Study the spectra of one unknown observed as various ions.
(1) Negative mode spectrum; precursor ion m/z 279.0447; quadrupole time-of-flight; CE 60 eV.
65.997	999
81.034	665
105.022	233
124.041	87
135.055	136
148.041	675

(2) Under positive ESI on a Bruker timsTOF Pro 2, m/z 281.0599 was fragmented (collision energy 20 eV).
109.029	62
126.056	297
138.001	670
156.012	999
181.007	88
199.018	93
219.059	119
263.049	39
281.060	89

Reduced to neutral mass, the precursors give 280.0520 from 279.0447 as [M-H]-, 280.0526 from 281.0599 as [M+H]+.
What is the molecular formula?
C12H12N2O4S
Top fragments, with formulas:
from the [M+H]+ precursor, 219.059 C11H11N2OS+; 199.018 C7H7N2O3S+; 156.012 C6H6NO2S+; 138.001 C6H4NOS+; 126.056 C6H8NO2+
What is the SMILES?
Cc1ccc(C(=O)NCCc2nc(C(=O)O)cs2)o1
